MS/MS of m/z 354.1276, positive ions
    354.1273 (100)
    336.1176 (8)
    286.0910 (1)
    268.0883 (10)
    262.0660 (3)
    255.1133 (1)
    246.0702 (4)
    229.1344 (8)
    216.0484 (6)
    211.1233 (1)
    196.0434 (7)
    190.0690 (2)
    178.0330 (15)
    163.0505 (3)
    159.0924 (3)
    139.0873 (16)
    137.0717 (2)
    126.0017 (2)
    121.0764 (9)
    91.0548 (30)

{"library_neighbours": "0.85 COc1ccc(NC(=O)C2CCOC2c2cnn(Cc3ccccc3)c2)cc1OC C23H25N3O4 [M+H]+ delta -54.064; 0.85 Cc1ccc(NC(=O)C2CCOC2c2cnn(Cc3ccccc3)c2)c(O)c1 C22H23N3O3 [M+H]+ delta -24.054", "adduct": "[M+H]+", "neutral_mass": "353.1198", "candidate_formulas": "C19H19N3O2S (+1.5 ppm), C16H20FN3O3S (-1.7 ppm), C8H22ClF2N7O2S (-2.6 ppm), C10H20ClN7O5 (-3.2 ppm), C17H18F3N3S (+8.4 ppm); 80 CHNOPSFCl formulas within 10 ppm", "formula": "C19H19N3O2S", "fragments": "178.0330 C9H8NOS+, 139.0873 C7H11N2O+, 91.0548 C7H7+", "smiles": "O=C(Nc1ccsc1)C1CCOC1c1cnn(Cc2ccccc2)c1", "instrument": "Bruker timsTOF Pro 2", "collision_energy": "20 eV", "ccs": "191.7"}
